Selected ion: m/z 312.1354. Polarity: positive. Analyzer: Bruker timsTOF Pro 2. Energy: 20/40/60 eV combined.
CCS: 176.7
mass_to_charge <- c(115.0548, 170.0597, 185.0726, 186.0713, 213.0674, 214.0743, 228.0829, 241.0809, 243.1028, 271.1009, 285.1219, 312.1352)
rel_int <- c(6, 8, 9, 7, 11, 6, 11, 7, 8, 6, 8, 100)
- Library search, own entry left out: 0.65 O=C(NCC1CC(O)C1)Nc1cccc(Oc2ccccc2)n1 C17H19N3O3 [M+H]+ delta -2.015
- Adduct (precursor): [M+H]+
- Identify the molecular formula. C17H17N3O3
- Annotation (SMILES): Cc1noc2nc(-c3cc(C)oc3C)cc(C(=O)NC3CC3)c12
